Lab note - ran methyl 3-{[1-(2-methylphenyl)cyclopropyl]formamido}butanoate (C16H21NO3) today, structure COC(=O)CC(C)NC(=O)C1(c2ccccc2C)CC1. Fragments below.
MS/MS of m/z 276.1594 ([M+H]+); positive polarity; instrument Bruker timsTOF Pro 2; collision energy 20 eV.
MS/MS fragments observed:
mz	131.086	159.081	202.123	244.134	276.160
Relative intensity	1.000	0.242	0.171	0.211	0.060
label	C10H11+	C11H11O+	C13H16NO+	C15H18NO2+	C16H22NO3+
CCS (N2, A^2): 161.2
